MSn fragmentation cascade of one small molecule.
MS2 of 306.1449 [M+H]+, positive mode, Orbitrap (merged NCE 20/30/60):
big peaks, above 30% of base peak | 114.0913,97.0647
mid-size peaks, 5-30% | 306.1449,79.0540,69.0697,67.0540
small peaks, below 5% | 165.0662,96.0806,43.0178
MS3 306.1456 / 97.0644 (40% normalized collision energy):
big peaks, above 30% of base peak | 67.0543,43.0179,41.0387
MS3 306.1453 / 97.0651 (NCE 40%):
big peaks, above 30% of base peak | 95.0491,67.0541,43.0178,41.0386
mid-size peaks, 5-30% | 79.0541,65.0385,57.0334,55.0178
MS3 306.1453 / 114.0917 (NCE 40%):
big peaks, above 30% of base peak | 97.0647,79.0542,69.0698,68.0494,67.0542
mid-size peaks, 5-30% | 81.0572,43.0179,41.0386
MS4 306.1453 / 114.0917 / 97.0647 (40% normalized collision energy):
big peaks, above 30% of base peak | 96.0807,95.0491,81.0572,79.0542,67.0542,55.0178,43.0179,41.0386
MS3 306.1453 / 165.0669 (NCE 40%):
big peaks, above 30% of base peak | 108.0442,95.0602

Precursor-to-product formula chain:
C15H20N3O4+, minus C9H11N3O3 gives C6H9O+
C15H20N3O4+, minus C9H11N3O3 gives C6H9O+
C15H20N3O4+, minus C9H8N2O3 gives C6H12NO+, minus H3N gives C6H9O+
C15H20N3O4+, minus C7H11NO2 gives C8H9N2O2+
{"formula": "C15H19N3O4", "smiles": "NC(C(=O)Nc1ccc2c(c1)OCC(=O)N2)C1CCOCC1"}
